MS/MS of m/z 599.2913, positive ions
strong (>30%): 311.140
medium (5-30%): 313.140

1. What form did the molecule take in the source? [2M+Na]+
2. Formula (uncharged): C13H24N2O3S
3. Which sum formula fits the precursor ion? C26H48N4NaO6S2+
4. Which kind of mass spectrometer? Bruker timsTOF Pro 2
5. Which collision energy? 60 eV
6. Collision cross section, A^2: 243.4
